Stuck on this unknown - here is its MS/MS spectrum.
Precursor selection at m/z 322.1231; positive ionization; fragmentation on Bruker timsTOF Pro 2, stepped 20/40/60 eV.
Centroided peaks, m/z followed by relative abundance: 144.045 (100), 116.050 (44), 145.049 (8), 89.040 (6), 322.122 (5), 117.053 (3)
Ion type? [M+H]+. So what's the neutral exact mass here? 321.1147. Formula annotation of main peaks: 144.045 C9H6NO+; 116.050 C8H6N+. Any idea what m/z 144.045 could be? C9H6NO+. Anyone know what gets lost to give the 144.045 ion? C6H14N2O2S. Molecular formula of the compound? C15H19N3O3S. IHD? 8. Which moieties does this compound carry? amide, sulfonamide, benzene ring, indole, piperazine. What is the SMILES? CC1CN(C(=O)c2ccc3[nH]ccc3c2)CCN1S(C)(=O)=O. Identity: 5-[(3S)-4-methanesulfonyl-3-methylpiperazine-1-carbonyl]-1H-indole.
